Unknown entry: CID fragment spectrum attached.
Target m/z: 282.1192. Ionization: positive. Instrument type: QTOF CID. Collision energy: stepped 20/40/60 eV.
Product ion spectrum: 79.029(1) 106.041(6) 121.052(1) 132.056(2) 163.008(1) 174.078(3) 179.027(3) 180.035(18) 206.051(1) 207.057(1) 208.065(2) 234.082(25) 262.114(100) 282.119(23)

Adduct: [M+H]+
Formula: C12H16FN5S
Smiles: CCn1c(SCC(C)(C)F)nnc1-c1cnccn1
